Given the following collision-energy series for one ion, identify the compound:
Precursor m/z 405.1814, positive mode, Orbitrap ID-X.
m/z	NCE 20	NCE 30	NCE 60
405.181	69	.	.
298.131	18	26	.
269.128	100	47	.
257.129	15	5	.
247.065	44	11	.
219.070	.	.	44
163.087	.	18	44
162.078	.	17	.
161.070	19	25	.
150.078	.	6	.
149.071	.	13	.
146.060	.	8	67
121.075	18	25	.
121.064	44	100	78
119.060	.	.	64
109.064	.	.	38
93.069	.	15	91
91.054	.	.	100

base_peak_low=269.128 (C16H17N2O2+); base_peak_high=91.054 (C7H7+)
Question: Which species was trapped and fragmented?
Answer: [M+H]+
Question: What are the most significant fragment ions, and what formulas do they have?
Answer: 298.131 C17H18N2O3+, 269.128 C16H17N2O2+, 257.129 C15H17N2O2+, 163.087 C9H11N2O+, 162.078 C9H10N2O+, 161.070 C9H9N2O+, 149.071 C8H9N2O+, 146.060 C9H8NO+
Question: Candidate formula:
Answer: C24H24N2O4
Question: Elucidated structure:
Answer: Cc1ccc(OCC(=O)Nc2ccc(NC(=O)COc3ccc(C)cc3)cc2)cc1
